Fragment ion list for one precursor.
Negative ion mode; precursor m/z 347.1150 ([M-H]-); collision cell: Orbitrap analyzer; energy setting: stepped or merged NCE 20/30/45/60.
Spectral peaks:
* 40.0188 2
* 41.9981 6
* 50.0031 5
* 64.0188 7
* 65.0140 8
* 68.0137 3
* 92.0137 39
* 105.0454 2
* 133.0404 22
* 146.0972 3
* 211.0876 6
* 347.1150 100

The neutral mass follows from [M-H]- as 347.1150 + 1.0073 = 348.1223 Da.
Within 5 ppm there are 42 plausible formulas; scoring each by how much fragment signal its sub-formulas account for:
C19H16N4O3 +0.1 ppm, 100%
C11H20N6O5S +2.0 ppm, 100%
C14H17ClN8O +2.6 ppm, 100%
C13H17N8O2P +3.1 ppm, 100%
Result: C19H16N4O3 (+0.1 ppm, RDBE 14). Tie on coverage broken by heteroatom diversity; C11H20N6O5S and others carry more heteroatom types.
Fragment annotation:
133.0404 C7H5N2O-, loss of C12H10N2O2
65.0140 C3HN2-, loss of C16H14N2O3
64.0188 C4H2N-, loss of C15H13N3O3
50.0031 C3N-, loss of C16H15N3O3
41.9981 CNO-, loss of C18H15N3O2; cyanate
Here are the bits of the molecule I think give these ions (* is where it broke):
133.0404 *c1cc(-c2ccco2)[nH]n1
65.0140 *c1cc(*)[nH]n1
All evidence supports C19H16N4O3 with the connectivity c1(NC(=O)c2cc(-c3ccco3)[nH]n2)cccc(-c2nc(C)c(C)o2)c1.
